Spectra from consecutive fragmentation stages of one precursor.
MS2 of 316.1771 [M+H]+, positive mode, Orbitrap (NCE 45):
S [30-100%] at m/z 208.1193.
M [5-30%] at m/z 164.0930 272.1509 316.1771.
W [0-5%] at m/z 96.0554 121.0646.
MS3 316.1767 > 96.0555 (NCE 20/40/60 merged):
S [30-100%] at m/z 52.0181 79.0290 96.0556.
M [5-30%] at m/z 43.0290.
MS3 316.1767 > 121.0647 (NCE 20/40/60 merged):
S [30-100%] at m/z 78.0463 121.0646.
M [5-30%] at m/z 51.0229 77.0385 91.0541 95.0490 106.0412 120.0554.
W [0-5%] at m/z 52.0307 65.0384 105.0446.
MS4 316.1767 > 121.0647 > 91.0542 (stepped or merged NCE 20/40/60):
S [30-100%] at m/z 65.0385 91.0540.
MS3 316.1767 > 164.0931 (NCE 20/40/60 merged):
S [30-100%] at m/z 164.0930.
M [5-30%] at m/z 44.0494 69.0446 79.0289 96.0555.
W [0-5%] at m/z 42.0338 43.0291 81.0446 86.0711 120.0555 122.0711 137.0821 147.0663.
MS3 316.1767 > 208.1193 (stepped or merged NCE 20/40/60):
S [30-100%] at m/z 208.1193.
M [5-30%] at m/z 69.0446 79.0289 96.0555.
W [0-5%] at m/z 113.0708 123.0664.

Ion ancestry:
C16H22N5O2+ -(C8H13N5O)-> C8H9O+ -(CH2O)-> C7H7+
C16H22N5O2+ -(C9H12O2)-> C7H10N5+
C16H22N5O2+ -(C7H8O)-> C9H14N5O+
Best-fit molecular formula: C16H21N5O2. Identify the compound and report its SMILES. COc1ccc(Cc2c(N)nc(N3CCOCC3)nc2N)cc1. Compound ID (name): 6-amino-5-(4-methoxybenzyl)-2-(4-morpholinyl)-4-pyrimidinylamine.
